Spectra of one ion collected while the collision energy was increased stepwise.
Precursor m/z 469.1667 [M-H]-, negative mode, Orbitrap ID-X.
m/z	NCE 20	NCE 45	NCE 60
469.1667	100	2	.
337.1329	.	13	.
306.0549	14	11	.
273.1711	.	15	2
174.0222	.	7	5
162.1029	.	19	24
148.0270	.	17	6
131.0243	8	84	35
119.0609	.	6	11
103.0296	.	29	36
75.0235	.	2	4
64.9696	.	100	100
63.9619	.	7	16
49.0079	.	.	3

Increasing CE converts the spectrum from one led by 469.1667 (C22H25N6O4S-) to one led by 64.9696 (HO2S-).
For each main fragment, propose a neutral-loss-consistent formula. 337.1329 C15H21N4O3S-; 306.0549 C13H12N3O4S-; 162.1029 C9H12N3-; 131.0243 C7H3N2O-; 119.0609 C7H7N2-; 103.0296 C6H3N2-; 64.9696 HO2S-; 63.9619 O2S-. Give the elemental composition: C22H26N6O4S. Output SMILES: N1(S(=O)(=O)c2ccc(-c3ccn[nH]3)o2)CCC(C(=O)N2CCN(c3ccccn3)CC2)CC1. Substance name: 1-(1-{[5-(1H-PYRAZOL-5-YL)FURAN-2-YL]SULFONYL}PIPERIDINE-4-CARBONYL)-4-(PYRIDIN-2-YL)PIPERAZINE.
